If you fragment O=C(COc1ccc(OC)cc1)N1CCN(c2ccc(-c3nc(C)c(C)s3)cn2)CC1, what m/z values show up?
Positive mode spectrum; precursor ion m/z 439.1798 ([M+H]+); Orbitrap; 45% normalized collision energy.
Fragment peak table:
MZ = 137.0593; 205.0666; 218.0745; 230.0745; 231.0823; 232.0902; 273.1169; 275.1324
Relative = 13; 19; 100; 56; 18; 58; 20; 13
